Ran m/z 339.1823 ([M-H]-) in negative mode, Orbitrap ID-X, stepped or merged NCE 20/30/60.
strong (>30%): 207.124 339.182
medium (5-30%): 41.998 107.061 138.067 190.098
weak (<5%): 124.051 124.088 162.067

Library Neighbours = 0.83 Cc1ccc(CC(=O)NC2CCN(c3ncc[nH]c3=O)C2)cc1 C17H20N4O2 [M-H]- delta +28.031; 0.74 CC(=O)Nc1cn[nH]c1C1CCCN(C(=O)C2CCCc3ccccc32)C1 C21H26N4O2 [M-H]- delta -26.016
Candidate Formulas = C16H28ClF3N2 (+0.8 ppm), C11H28N6O4S (+0.9 ppm), C19H24N4O2 (-1.0 ppm), C14H24F4N4O (+2.8 ppm); 19 CHNOPSFCl formulas within 5 ppm
Formula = C19H24N4O2
Precursor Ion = C19H23N4O2-
Fragments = 207.124 C10H15N4O-, 190.098 C10H12N3O-, 138.067 C6H8N3O-, 124.051 C5H6N3O-, 107.061 C6H7N2-, 41.998 CNO-
Smiles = Cc1ccc(CC(=O)NC2CCCN(c3nc(C)cc(=O)[nH]3)C2)cc1
